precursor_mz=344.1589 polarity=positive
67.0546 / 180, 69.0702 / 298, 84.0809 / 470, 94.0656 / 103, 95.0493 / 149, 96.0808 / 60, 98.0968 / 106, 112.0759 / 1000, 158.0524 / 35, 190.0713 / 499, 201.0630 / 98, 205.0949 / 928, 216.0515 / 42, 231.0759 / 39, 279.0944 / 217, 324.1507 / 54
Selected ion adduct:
[M+H]+
MolecularFormula:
C16H20F3N3O2
Major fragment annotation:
205.0949 C9H12F3N2+, 190.0713 C8H9F3N2+, 112.0759 C6H10NO+
Unsaturation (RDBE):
7
Deduced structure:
CN(C)c1ccc(C(F)(F)F)cc1NC(=O)C1CCCCC(=O)N1
So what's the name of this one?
N-[2-(dimethylamino)-5-(trifluoromethyl)phenyl]-7-oxoazepane-2-carboxamide
Which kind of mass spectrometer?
Bruker timsTOF Pro 2
Energy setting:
40 eV
CCS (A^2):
179.6
